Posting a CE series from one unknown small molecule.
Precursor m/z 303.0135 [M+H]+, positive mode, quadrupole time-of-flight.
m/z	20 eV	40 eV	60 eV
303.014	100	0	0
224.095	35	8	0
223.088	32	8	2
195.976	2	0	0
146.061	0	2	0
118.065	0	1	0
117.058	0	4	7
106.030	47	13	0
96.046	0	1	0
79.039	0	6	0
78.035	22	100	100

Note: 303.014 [C14H12BrN2O+] is the top peak at low CE, replaced by 78.035 [C5H4N+] once the energy is high.
Fragments: 224.095 C14H12N2O+; 223.088 C14H11N2O+; 106.030 C6H4NO+; 78.035 C5H4N+
Formula: C14H11BrN2O
Smiles: O=C(c1ccccn1)N1CCc2ccc(Br)cc21
